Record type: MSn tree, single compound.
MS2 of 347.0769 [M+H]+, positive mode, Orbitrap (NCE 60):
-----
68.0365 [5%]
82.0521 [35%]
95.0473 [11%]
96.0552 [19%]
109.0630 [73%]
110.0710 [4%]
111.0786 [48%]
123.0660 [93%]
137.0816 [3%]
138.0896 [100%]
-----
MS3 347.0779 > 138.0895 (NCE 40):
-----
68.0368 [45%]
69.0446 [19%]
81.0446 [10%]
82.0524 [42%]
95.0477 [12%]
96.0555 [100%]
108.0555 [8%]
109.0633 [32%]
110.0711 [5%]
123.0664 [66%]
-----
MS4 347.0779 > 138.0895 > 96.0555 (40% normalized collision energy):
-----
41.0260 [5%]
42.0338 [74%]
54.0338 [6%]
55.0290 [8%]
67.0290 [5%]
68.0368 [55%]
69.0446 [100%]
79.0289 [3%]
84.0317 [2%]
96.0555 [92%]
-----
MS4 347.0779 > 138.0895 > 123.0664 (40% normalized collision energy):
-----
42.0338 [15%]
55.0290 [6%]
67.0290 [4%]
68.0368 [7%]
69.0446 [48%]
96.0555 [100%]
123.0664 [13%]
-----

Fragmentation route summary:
C13H14F3N4O2S+ -(C7H4F3O2S)-> C6H10N4+ -(C2H4N)-> C4H6N3+
C13H14F3N4O2S+ -(C7H4F3O2S)-> C6H10N4+ -(CH3)-> C5H7N4+
formula	C13H13F3N4O2S
smiles	CN(C)c1ncc(NS(=O)(=O)c2cccc(C(F)(F)F)c2)cn1
